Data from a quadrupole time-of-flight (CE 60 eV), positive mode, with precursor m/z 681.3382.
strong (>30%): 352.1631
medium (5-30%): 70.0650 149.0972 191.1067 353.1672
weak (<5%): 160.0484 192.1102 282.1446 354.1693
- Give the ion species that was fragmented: [2M+Na]+
- Uncharged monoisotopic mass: 329.1739
- Which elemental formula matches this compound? C18H23N3O3
- Formula, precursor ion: C36H46N6NaO6+
- What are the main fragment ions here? 352.1631 C18H23N3NaO3+, 191.1067 C12H15O2+, 149.0972 C10H13O+, 70.0650 C4H8N+
- Which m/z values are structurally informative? 70.0650 = pyrrolinium (proline/pyrrolidine immonium)
- SMILES: C(COc1cc(C)cc(C)c1C)C(=O)N1CCCC1c1ncon1
